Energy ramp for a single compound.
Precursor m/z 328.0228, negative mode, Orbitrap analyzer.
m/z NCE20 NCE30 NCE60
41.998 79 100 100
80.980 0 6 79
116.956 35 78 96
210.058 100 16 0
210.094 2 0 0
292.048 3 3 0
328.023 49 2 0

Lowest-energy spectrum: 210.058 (C10H12NO2S-) on top. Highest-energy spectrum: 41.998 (CNO-) on top.
adduct: [M-H]-
fragments: 210.058 C10H12NO2S-, 116.956 C4H2ClS-, 80.980 C4HS-, 41.998 CNO-
formula: C14H16ClNO2S2
smiles: O=C(NCCC(CCO)c1cccs1)c1ccc(Cl)s1
